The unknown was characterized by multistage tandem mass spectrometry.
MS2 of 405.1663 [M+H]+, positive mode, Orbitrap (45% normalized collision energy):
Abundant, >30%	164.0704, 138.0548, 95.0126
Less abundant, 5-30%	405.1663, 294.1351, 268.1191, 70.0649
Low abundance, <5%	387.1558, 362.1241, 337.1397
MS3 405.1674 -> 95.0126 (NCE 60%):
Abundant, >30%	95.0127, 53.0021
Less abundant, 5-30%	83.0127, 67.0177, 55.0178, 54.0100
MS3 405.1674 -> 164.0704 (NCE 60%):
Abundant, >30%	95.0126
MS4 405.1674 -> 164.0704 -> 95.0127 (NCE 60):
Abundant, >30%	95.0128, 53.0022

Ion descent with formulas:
C21H21N6O3+ -(C16H18N6O)-> C5H3O2+
C21H21N6O3+ -(C12H11N5O)-> C9H10NO2+ -(C4H7N)-> C5H3O2+
1. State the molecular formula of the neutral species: C21H20N6O3
2. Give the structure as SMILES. COc1ccc(-n2ncc3c(N4CCN(C(=O)c5ccco5)CC4)ncnc32)cc1
